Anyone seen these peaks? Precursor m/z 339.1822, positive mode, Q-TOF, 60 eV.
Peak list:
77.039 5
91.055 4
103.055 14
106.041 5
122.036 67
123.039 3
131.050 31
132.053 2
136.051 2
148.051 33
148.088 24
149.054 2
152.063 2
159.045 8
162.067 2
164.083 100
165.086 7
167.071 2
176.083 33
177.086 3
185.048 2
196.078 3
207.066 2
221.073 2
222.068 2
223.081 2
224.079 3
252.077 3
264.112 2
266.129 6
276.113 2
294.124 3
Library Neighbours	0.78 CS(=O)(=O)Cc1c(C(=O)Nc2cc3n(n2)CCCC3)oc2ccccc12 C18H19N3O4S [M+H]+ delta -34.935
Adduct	[M+H]+
Neutral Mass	338.1743
Formula	C19H22N4O2
Smiles	CN(C)Cc1c(C(=O)Nc2cc3n(n2)CCCC3)oc2ccccc12
